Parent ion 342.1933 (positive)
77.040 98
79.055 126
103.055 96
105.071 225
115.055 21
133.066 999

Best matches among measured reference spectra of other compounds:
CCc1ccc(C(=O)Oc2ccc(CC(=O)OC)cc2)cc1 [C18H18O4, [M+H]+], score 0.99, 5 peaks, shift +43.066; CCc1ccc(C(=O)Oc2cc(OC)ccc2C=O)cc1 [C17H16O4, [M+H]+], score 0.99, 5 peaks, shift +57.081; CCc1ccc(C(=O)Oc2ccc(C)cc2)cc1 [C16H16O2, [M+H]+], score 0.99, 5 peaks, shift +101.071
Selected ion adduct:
[M+H]+
Enter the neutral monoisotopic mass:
341.1852
Formula:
C18H23N5O2
Peak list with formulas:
133.066 C9H9O+; 105.071 C8H9+; 103.055 C8H7+; 79.055 C6H7+; 77.040 C6H5+
Which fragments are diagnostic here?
77.040 = phenyl
Annotation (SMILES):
O=C(CCn1cncn1)N1CCN(Cc2ccc3c(c2)CCO3)CC1
Instrument:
Bruker timsTOF Pro 2
CE:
60 eV
CCS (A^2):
179.3
